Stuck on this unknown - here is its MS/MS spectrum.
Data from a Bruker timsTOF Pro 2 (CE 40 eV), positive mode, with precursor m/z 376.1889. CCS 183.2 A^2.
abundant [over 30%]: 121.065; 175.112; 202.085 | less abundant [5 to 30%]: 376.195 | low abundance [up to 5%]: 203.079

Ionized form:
[M+Na]+
Formula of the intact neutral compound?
C22H27NO3
Canonical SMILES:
COc1ccc(C2(NC(=O)CCc3ccccc3OC)CCCC2)cc1
